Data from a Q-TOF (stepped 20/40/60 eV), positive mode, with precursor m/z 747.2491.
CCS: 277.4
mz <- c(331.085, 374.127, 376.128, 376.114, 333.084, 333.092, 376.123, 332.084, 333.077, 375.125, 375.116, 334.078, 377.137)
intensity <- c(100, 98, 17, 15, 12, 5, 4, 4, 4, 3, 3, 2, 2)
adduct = [2M+H]+
neutral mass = 373.1193
formula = C19H20ClN3O3
fragments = 374.127 C19H21ClN3O3+, 331.085 C17H16ClN2O3+
groups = tertiary amine, benzene ring, pyrimidine, aryl chloride
smiles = CN1CCc2nc(C=Cc3cc(Cl)c4c(c3)OCCCO4)[nH]c(=O)c2C1
